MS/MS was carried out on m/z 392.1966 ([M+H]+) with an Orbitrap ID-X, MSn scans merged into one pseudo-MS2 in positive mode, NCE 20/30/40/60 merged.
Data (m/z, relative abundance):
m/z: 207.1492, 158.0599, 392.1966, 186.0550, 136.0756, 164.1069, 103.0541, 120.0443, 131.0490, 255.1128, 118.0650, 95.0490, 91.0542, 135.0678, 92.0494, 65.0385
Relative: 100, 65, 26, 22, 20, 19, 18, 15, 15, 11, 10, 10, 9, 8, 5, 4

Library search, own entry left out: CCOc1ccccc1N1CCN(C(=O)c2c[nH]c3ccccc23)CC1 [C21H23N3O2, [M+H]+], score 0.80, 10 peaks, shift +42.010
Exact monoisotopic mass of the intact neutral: 391.1896
Top-ranked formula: C23H25N3O3
Best-matching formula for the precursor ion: C23H26N3O3+
Which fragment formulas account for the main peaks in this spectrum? 207.1492 C12H19N2O+, 186.0550 C11H8NO2+, 164.1069 C10H14NO+, 158.0599 C10H8NO+, 136.0756 C8H10NO+
Give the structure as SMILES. N1(C(=O)Cc2cc3ccccc3c(=O)[nH]2)CCN(c2ccccc2OCC)CC1
